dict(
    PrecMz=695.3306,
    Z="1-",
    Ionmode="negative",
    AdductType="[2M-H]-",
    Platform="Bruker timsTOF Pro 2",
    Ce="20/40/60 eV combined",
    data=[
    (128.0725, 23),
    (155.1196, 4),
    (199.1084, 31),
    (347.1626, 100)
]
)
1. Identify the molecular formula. C18H24N2O5
2. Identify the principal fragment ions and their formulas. 347.1626 C18H23N2O5-; 199.1084 C9H15N2O3-; 155.1196 C8H15N2O-; 128.0725 C6H10NO2-
3. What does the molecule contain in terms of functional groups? carboxylic acid, amide, methoxy, benzene ring, piperidine
4. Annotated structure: COc1ccccc1CC(=O)N(C)CC(=O)N1CCC(C(=O)O)CC1
5. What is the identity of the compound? 1-{2-[2-(2-methoxyphenyl)-N-methylacetamido]acetyl}piperidine-4-carboxylic acid
